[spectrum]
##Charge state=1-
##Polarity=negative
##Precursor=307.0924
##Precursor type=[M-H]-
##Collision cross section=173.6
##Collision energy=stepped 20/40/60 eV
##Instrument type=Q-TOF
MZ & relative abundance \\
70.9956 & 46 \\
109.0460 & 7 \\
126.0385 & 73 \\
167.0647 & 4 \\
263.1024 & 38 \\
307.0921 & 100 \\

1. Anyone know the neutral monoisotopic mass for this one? 308.0995
2. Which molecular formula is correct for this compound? C15H17FN2O2S
3. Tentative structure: CCc1nc(CN(C)Cc2ccc(F)cc2C(=O)O)cs1
4. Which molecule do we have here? 2-({[(2-ethyl-1,3-thiazol-4-yl)methyl](methyl)amino}methyl)-5-fluorobenzoic acid
